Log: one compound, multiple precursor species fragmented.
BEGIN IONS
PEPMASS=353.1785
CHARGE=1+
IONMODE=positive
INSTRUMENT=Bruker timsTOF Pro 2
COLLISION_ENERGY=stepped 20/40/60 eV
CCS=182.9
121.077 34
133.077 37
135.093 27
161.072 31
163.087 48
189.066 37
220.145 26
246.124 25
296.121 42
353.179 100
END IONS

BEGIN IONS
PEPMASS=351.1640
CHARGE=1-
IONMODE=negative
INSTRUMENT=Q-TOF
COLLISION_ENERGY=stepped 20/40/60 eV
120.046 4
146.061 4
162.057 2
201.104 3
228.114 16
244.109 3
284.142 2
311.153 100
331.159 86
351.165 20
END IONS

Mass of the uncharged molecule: 352.1712 from 353.1785 as [M+H]+, 352.1713 from 351.1640 as [M-H]-.
Question: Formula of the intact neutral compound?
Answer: C17H22F2N4O2
Question: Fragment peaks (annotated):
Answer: from the [M+H]+ precursor, 296.121 C14H16F2N3O2+, 246.124 C13H16N3O2+, 220.145 C12H18N3O+, 189.066 C10H9N2O2+, 163.087 C9H11N2O+
Question: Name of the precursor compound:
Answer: (2S,3S)-1-cyclopropyl-N-(3,3-difluorocyclobutyl)-2-(1-methyl-1H-imidazol-2-yl)-6-oxopiperidine-3-carboxamide
Question: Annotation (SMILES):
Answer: Cn1ccnc1C1C(C(=O)NC2CC(F)(F)C2)CCC(=O)N1C1CC1
